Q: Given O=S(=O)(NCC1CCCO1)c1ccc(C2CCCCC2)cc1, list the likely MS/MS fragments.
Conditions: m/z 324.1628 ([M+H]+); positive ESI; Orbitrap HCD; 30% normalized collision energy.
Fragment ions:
43.0177:3[C2H3O+] 56.0492:12[C3H6N+] 57.0696:4[C4H9+] 67.0539:21[C5H7+] 71.0487:5[C4H7O+] 84.0804:100[C5H10N+] 85.0644:26[C5H9O+] 91.0540:2[C7H7+] 177.1271:7 207.0837:11[C12H15OS+] 223.0786:39[C12H15O2S+] 240.1050:12[C12H18NO2S+] 252.1053:2[C13H18NO2S+] 324.1613:2[C17H26NO3S+]
